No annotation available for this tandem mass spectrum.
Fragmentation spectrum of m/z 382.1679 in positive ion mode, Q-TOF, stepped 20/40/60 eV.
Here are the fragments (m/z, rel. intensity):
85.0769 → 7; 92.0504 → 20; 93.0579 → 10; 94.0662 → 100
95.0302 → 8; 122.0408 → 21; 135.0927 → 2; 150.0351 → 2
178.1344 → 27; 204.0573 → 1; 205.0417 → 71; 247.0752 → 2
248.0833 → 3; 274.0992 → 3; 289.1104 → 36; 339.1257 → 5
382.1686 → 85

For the [M+H]+ case the neutral comes to 382.1679 - 1.0073 = 381.1606 Da.
Elemental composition C20H20FN5O2 (+1.4 ppm, RDBE 13), picked from 81 formulas within 10 ppm.
Diagnostic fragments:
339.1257 C18H16FN4O2+, loss of C2H5N
289.1104 C14H14FN4O2+, loss of C6H7N
274.0992 C14H13FN3O2+, loss of C6H8N2
205.0417 C10H6FN2O2+, loss of C10H15N3
178.1344 C10H16N3+, loss of C10H5FN2O2
95.0302 C6H4F+, loss of C14H17N5O2
85.0769 C4H9N2+, loss of C16H12FN3O2
Rough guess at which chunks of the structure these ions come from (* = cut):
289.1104 *N1CCN(C(=O)c2nn(-c3ccc(F)cc3)cc2O)CC1
274.0992 *CCN(CC*)C(=O)c1nn(-c2ccc(F)cc2)cc1O
205.0417 *C(=O)c1nn(-c2ccc(F)cc2)cc1O
178.1344 *N1CCN(Cc2cccnc2)CC1
Our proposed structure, O=C(c1nn(-c2ccc(F)cc2)cc1O)N1CCN(Cc2cccnc2)CC1, matches the formula C20H20FN5O2.
